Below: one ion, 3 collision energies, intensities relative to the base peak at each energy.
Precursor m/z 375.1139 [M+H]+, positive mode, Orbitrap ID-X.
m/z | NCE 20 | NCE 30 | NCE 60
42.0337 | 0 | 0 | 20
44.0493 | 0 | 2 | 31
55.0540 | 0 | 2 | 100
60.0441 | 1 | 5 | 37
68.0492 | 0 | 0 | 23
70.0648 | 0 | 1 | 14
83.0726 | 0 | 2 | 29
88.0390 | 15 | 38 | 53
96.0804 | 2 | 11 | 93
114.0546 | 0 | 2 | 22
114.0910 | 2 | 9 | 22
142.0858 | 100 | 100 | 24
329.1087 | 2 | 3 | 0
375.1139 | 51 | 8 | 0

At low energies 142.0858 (C7H12NO2+) dominates the spectrum; 55.0540 (C4H7+) does so at high energies.
Fragments	142.0858 C7H12NO2+, 114.0910 C6H12NO+, 114.0546 C5H8NO2+, 96.0804 C6H10N+, 88.0390 C3H6NO2+, 83.0726 C5H9N+, 70.0648 C4H8N+, 68.0492 C4H6N+
Formula	C16H23ClN2O4S
Smiles	CC(C)c1ccc(Cl)c(S(=O)(=O)NC2CCN(CC(=O)O)CC2)c1
